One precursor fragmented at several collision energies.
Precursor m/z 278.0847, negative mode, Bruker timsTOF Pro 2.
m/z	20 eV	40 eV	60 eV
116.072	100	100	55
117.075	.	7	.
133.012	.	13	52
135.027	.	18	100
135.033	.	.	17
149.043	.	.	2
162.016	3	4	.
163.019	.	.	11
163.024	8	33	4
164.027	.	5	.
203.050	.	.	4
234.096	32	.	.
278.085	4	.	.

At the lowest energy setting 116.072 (C5H10NO2-) is the base peak; at the highest, 135.027 (C8H7S-) is.
ADDUCT	[M-H]-
FRAGMENTS	234.096 C13H16NOS-; 163.024 C9H7OS-; 135.033 C7H5NO2-; 135.027 C8H7S-; 133.012 C8H5S-; 116.072 C5H10NO2-
FORMULA	C14H17NO3S
SMILES	CCCN(CC(=O)O)C(=O)C1CSc2ccccc21
